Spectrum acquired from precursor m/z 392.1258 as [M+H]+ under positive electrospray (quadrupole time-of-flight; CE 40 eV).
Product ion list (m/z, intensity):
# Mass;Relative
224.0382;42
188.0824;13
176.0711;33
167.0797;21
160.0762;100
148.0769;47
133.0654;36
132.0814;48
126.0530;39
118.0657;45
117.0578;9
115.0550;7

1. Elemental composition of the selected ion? C16H21F3N3O3S+
2. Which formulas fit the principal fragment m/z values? 224.0382 C10H10NO3S+; 167.0797 C6H10F3N2+; 160.0762 C10H10NO+; 126.0530 C4H7F3N+; 118.0657 C8H8N+
3. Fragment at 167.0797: C6H10F3N2+
4. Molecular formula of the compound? C16H20F3N3O3S
5. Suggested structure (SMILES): c1c(S(=O)(=O)N2CCN(CC(F)(F)F)CC2)ccc2c1CCCC(=O)N2
6. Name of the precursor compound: 7-{[4-(2,2,2-trifluoroethyl)piperazin-1-yl]sulfonyl}-2,3,4,5-tetrahydro-1H-1-benzazepin-2-one
